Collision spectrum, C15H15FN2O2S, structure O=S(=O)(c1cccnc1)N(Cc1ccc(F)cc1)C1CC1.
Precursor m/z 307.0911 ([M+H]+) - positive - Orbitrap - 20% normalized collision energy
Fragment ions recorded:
ProductMz: 105.057, 109.045, 120.081, 144.011, 164.087, 197.038, 198.046, 307.091
int: 0.05, 0.23, 0.07, 0.25, 1.00, 0.04, 0.09, 0.75
